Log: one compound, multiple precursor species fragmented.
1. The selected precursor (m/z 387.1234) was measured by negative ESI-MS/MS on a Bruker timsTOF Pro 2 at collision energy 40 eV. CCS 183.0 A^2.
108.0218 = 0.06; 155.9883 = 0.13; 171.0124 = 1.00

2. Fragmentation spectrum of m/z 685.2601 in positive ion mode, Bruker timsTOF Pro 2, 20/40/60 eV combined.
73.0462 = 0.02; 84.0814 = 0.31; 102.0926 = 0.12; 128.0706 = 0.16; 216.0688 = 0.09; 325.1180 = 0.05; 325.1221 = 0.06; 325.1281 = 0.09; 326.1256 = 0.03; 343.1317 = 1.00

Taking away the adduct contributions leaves 342.1252 from 387.1234 as [M+HCOO]-, 342.1264 from 685.2601 as [2M+H]+.
- Which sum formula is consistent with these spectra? C15H22N2O5S
- Annotated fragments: from the [M+HCOO]- precursor, 171.0124 C7H7O3S-, 155.9883 C6H4O3S-
- 2D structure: CS(=O)(=O)c1ccc(OCCNC(=O)N2CCCC(O)C2)cc1
